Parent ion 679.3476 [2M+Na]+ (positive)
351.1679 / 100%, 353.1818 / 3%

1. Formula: C19H24N2O3
2. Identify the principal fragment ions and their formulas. 351.1679 C19H24N2NaO3+
3. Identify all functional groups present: amide, benzene ring, indole, piperidine
4. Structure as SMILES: C1(OCC2CCCO2)CCN(C(=O)c2cccc3cc[nH]c23)CC1
5. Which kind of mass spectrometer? Bruker timsTOF Pro 2
6. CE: 60 eV
7. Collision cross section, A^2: 245.4
